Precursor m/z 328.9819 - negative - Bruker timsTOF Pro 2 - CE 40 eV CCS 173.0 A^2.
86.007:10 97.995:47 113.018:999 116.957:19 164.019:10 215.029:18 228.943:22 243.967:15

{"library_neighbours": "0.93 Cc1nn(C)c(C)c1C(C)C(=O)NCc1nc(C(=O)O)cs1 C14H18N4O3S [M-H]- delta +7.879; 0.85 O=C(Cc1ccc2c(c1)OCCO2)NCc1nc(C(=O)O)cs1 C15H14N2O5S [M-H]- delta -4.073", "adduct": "[M-H]-", "neutral_mass": "329.9900", "candidate_formulas": "C12H11ClN2O3S2 (-2.4 ppm), C9H11FO8S2 (+3.8 ppm), C9H3F5N2O6 (-5.9 ppm), C15H7ClN2O3S (+7.8 ppm); 115 CHNOPSFCl formulas within 10 ppm", "formula": "C12H11ClN2O3S2", "smiles": "CC(C(=O)NCc1nc(C(=O)O)cs1)c1ccc(Cl)s1"}
